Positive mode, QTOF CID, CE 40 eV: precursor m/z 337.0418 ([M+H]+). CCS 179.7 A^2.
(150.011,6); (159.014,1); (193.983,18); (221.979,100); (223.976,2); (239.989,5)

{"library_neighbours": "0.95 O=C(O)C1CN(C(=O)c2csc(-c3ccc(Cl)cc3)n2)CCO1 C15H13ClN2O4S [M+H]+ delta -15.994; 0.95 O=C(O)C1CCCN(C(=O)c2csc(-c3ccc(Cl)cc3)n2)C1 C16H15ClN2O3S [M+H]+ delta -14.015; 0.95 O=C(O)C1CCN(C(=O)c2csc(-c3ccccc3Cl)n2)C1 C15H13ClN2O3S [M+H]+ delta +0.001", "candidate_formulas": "C12H8N4O8 (+0.9 ppm), C15H13ClN2O3S (+2.9 ppm), C18H9FN2O2S (-7.0 ppm), C8H16Cl2FN4O3P (+7.2 ppm), C11H14F5O2PS (-8.0 ppm); 123 CHNOPSFCl formulas within 10 ppm", "formula": "C15H13ClN2O3S", "fragments": "221.979 C10H5ClNOS+, 193.983 C9H5ClNS+", "groups": "carboxylic acid; amide; benzene ring; thiazole; aryl chloride", "smiles": "O=C(NC1(C(=O)O)CCC1)c1csc(-c2ccc(Cl)cc2)n1"}
